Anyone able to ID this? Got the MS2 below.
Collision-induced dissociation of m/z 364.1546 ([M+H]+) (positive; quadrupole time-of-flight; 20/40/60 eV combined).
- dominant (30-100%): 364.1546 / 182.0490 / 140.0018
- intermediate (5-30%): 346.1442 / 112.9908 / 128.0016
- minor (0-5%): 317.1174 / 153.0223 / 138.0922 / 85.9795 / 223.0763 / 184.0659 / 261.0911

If [M+H]+ is correct, the neutral compound is 364.1546 - 1.0073 = 363.1473 Da.
Even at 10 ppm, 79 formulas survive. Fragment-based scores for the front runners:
C13H23FN5O4P +0.4 ppm, 97%
C14H25N3O6S +2.5 ppm, 96%
C17H22ClN5O2 +3.1 ppm, 99%
Both C17H22ClN5O2 and C13H23FN5O4P account for the product ions equally. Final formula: C17H22ClN5O2 (+3.1 ppm, RDBE 9).
Main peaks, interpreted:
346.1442 C17H21ClN5O+, loss of water (H2O)
182.0490 C8H9ClN3+, loss of C9H14N2O2
140.0018 C5H3ClN3+, loss of C12H20N2O2
128.0016 C4H3ClN3+, loss of C13H20N2O2
112.9908 C4H2ClN2+, loss of C13H21N3O2
Portions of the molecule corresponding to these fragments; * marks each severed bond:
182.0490 *c1nc(N2CCCC2)ncc1Cl
112.9908 *c1ncc(Cl)c(*)n1
Formula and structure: C17H22ClN5O2; O=C(NCC1CC(=O)N(C2CC2)C1)c1nc(N2CCCC2)ncc1Cl
